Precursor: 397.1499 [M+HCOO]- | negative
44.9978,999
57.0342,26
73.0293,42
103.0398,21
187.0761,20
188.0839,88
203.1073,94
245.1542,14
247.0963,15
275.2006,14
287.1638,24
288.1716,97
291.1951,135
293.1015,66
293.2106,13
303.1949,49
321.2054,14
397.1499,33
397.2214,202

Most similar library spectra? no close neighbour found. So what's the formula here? C18H24O7. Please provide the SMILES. C=C1C(=O)OC2C1C(OC(=O)C(C)CO)CC1(C)C(O)CCC(=O)C21. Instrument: Orbitrap ID-X, MSn scans merged into one pseudo-MS2. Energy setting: merged NCE 20/30/40/60.
